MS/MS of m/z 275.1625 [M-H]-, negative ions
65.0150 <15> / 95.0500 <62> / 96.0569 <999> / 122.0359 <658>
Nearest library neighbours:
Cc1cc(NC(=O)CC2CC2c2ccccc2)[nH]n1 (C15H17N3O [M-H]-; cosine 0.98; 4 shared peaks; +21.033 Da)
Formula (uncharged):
C13H20N6O
Enter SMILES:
CCC(C)n1ncc(NC(=O)Nc2cc(C)n[nH]2)c1C
Which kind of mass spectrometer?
Bruker timsTOF Pro 2
Which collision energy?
60 eV
CCS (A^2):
173.8
